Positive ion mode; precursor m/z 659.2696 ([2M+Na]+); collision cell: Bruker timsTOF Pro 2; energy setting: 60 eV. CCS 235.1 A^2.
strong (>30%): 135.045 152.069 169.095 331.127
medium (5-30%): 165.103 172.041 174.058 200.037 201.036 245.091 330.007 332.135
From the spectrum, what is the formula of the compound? C14H20F2N2O4. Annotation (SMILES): CC1(CNC(=O)N2CC3COCC3(C(=O)O)C2)CC(F)(F)C1.
